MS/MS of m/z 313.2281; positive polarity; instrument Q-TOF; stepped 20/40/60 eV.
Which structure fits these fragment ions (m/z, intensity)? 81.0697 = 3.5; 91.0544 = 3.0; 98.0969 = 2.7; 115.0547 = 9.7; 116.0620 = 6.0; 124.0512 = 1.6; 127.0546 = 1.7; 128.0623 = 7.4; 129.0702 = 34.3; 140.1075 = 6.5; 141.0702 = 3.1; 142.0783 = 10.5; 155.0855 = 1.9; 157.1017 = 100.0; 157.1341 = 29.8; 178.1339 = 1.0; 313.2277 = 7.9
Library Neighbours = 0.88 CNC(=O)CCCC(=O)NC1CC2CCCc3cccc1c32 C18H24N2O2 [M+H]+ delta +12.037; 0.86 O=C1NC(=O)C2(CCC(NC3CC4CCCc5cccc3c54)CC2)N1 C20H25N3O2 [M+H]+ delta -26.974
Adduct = [M+H]+
Formula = C20H28N2O
Precursor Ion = C20H29N2O+
Diagnostic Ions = 91.0544 = benzyl/tropylium
Smiles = CC(=O)NC1CCC(NC2CC3CCCc4cccc2c43)CC1
Name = N-{4-[(1,2,2a,3,4,5-hexahydroacenaphthylen-1-yl)amino]cyclohexyl}acetamide
